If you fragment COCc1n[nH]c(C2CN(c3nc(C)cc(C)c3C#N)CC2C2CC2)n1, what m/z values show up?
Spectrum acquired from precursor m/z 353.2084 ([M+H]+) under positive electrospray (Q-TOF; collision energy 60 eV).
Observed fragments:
77.0390 34% = C6H5+
91.0548 24% = C7H7+
104.0499 47% = C7H6N+
131.0620 78% = C8H7N2+
133.0641 27%
133.0776 25% = C8H9N2+
147.0798 21%
156.0689 21% = C10H8N2+
160.0877 100% = C9H10N3+
172.0877 20% = C10H10N3+
198.1038 81% = C12H12N3+
210.1041 40% = C13H12N3+
